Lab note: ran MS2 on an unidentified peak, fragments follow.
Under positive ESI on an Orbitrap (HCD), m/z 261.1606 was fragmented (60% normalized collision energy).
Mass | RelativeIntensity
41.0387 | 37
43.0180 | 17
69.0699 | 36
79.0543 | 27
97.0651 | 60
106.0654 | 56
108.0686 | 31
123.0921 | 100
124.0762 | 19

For [M+H]+ the neutral molecule weighs 261.1606 - 1.0073 = 260.1533.
5 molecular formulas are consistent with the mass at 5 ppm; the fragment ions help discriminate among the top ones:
C8H20N8S +0.6 ppm, 75%
C12H21FN2O3 -1.1 ppm, 85%
C13H25O3P -3.1 ppm, 46%
C15H20N2O2 +3.3 ppm, 100%
C14H25ClO2 -3.8 ppm, 39%
C15H20N2O2 accounts for the largest share of fragment intensity and is selected (+3.3 ppm, RDBE 7).
Assign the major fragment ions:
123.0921 C7H11N2+, loss of C8H10O2
106.0654 C7H8N+, loss of C8H13NO2
97.0651 C6H9O+, loss of C9H12N2O
69.0699 C5H9+, loss of C10H12N2O2
41.0387 C3H5+, loss of C12H16N2O2
Possible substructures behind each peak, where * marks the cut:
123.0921 *Nc1cccc(N*)c1C
97.0651 *C(=O)C1CC1(C)C
69.0699 *C1CC1(C)C
Answer: C15H20N2O2, CC(=O)Nc1cccc(NC(=O)C2CC2(C)C)c1C
